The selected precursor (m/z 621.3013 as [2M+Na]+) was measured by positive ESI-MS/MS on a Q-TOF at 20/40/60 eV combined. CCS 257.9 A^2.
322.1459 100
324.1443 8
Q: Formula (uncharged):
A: C15H25NO3S
Q: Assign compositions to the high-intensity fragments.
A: 322.1459 C15H25NNaO3S+
